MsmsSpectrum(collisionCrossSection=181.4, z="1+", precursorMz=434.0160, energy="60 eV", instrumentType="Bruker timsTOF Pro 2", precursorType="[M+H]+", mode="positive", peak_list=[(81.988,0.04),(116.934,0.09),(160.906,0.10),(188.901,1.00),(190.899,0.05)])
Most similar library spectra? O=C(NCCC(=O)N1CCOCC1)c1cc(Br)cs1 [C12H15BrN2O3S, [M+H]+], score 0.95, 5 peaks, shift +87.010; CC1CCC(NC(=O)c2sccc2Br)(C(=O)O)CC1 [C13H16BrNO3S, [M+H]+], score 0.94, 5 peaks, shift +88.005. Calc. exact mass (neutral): 433.0071. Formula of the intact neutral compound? C16H15BrF3N3OS. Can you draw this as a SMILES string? FC(F)(F)c1ccc(N2CCCN(C(=O)c3ccc(Br)s3)CC2)nc1.
